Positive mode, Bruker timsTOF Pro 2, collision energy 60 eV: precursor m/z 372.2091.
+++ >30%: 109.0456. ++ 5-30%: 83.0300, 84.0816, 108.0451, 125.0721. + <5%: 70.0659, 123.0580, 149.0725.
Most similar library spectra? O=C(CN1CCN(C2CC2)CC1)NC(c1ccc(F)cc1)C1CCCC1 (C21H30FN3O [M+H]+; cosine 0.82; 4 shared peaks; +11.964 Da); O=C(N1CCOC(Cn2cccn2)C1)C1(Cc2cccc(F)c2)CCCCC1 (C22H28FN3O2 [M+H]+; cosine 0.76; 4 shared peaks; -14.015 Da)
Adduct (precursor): [M+H]+
Which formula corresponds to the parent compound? C21H26FN3O2
Which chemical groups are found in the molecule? amide; tertiary amine; benzene ring; pyridine; pyrrolidine; aryl fluoride
Tentative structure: CC(=O)NCc1cc(OC2CCN(CCCc3cccc(F)c3)C2)ccn1
Give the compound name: N-{[4-({1-[3-(3-fluorophenyl)propyl]pyrrolidin-3-yl}oxy)pyridin-2-yl]methyl}acetamide
